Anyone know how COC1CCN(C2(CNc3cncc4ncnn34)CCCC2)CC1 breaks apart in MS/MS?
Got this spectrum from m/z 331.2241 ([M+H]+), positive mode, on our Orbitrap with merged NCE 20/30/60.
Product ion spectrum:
strong (>30%): 81.070 [C6H9+] 84.081 [C5H10N+] 116.107 [C6H14NO+] 136.062 [C5H6N5+] 216.125 [C11H14N5+] 331.224 [C17H27N6O+]
medium (5-30%): 55.054 [C4H7+] 56.049 [C3H6N+] 79.054 [C6H7+] 109.051 196.170 [C12H22NO+]
weak (<5%): 42.034 [C2H4N+] 53.038 [C4H5+] 67.054 [C5H7+] 82.040 100.050 148.062 [C6H6N5+]
